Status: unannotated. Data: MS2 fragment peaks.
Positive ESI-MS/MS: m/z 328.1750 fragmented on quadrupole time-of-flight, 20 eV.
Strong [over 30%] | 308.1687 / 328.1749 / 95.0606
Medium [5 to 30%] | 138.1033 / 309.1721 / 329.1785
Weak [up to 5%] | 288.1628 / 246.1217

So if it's [M+H]+, the molecule itself is 328.1750 - 1.0073 = 327.1677 Da.
Filtering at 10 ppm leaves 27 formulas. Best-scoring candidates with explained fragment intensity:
C10H26FN7S2 +0.6 ppm, 53%
C15H20F3N5 +2.0 ppm, 73%
C17H26FNO2S +2.7 ppm, 52%
C12H22ClN9 -2.9 ppm, 20%
C9H22FN7O5 +3.3 ppm, 53%
Looks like C15H20F3N5 is the answer: fragments fit, +2.0 ppm, RDBE 7.
Explaining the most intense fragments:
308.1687 C15H20F2N5+, loss of hydrogen fluoride (FH)
288.1628 C15H19FN5+, loss of F2H2
138.1033 C7H12N3+, loss of C8H9F3N2
95.0606 C5H7N2+, loss of C10H14F3N3
Everything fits CN(Cc1cnn(C)c1)CC1CCc2nc(C(F)(F)F)cn2C1, a C15H20F3N5 molecule.
